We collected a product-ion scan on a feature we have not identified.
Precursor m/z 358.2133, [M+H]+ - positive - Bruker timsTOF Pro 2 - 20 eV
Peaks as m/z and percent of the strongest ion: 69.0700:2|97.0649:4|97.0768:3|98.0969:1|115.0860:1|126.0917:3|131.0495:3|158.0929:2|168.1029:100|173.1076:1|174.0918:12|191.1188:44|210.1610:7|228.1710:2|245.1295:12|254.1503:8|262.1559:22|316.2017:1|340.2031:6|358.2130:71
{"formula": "C20H27N3O3", "smiles": "O=C1CC(c2ccccc2)N(C(=O)CCNC(=O)C2CCCC2)CCN1"}
